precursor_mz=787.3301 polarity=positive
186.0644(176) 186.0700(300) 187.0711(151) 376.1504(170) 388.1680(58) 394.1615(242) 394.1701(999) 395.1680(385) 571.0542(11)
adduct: [2M+H]+
neutral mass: 393.1601
formula: C21H20FN5O2
groups: amide, lactam, benzene ring, aryl fluoride
smiles: Cn1cnc(-c2ccc(C(=O)NC3CCN(Cc4ccc(F)cc4)C3=O)cc2)n1
instrument: Bruker timsTOF Pro 2
collision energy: 20/40/60 eV combined
ccs: 276.7
